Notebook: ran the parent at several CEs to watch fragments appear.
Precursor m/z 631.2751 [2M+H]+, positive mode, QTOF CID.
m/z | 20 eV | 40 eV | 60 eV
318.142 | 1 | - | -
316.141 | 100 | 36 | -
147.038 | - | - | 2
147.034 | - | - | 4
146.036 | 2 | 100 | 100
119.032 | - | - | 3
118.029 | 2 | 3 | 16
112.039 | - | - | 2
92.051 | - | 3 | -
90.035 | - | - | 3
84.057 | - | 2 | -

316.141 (C15H18N5O3+) dominates at low energy and 146.036 (C7H4N3O+) at high energy.
fragments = 316.141 C15H18N5O3+, 146.036 C7H4N3O+
formula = C15H17N5O3
smiles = CCCN(C(=O)c1ccc2[nH]nnc2c1)C1CC(=O)N(C)C1=O
